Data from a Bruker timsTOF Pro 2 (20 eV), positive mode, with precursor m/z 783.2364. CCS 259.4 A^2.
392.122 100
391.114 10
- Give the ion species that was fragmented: [2M+H]+
- What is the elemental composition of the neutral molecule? C19H16F3N3O3
- Which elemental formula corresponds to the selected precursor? C38H33F6N6O6+
- Exercise: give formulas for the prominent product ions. 392.122 C19H17F3N3O3+
